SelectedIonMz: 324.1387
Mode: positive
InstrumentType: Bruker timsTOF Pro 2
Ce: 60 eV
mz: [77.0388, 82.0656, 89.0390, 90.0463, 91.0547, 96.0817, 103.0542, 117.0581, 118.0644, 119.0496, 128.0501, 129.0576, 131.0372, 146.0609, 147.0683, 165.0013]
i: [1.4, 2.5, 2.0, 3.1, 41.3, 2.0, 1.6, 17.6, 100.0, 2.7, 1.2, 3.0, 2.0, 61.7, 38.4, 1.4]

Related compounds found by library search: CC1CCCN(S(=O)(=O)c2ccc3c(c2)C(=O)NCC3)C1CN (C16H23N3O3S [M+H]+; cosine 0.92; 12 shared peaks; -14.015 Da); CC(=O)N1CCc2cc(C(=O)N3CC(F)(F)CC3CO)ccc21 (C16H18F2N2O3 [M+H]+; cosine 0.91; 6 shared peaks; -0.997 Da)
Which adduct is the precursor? [M+H]+
Formula: C15H21N3O3S
Which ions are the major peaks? 147.0683 C9H9NO+, 146.0609 C9H8NO+, 118.0644 C8H8N+, 117.0581 C8H7N+, 91.0547 C7H7+, 90.0463 C7H6+
What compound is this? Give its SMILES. CC1CC(N)CCN1S(=O)(=O)c1ccc2c(c1)C(=O)NCC2
